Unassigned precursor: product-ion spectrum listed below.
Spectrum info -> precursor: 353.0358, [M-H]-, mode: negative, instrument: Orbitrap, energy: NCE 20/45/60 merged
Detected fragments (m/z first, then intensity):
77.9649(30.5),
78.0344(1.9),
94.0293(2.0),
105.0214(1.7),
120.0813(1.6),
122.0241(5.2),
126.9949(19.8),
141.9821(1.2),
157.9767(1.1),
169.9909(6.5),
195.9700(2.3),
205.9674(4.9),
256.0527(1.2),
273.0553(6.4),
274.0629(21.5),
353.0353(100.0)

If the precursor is [M-H]-, then M = 353.0358 + 1.0073 = 354.0431 Da.
Accurate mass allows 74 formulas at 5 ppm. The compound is C15H15ClN2O4S (-2.9 ppm, 9 rings plus double bonds).
How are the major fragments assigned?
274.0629 C15H13ClNO2-, loss of HNO2S
273.0553 C15H12ClNO2-, loss of H2NO2S
205.9674 C6H5ClNO3S-, loss of C9H9NO
169.9909 C6H4NO3S-, loss of C9H10ClNO
126.9949 C6H4ClO-, loss of C9H10N2O3S
77.9649 NO2S-, loss of C15H14ClNO2
Substructure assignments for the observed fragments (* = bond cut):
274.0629 *c1cc(C(=O)Nc2c(C)cccc2C)c(O)cc1Cl
273.0553 *c1cc(C(=O)Nc2c(C)cccc2C)c(O)cc1Cl
205.9674 *c1cc(S(N)(=O)=O)c(Cl)cc1O
169.9909 *c1cc(S(N)(=O)=O)c(*)cc1O
Taken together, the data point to Xipamide (C15H15ClN2O4S; Cc1cccc(C)c1NC(=O)c1cc(S(N)(=O)=O)c(Cl)cc1O).
State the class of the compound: Anilides
